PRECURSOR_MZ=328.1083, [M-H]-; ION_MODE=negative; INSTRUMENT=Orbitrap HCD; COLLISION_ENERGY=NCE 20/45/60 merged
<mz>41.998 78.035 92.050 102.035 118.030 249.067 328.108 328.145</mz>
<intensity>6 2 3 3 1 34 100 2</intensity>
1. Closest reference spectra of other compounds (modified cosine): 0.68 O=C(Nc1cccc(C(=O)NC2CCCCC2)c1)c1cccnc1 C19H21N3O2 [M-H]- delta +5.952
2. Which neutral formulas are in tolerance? C20H15N3O2 (-2.6 ppm), C14H26Cl2FNS (+2.6 ppm), C13H20FN5S2 (+3.5 ppm); 28 CHNOPSFCl formulas within 5 ppm
3. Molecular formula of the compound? C20H15N3O2
4. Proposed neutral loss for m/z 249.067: C5H5N
5. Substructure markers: 41.998 = cyanate
6. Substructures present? amide, lactam, benzene ring, pyridine
7. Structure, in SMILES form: O=C(Nc1ccc(N2Cc3ccccc3C2=O)cc1)c1cccnc1
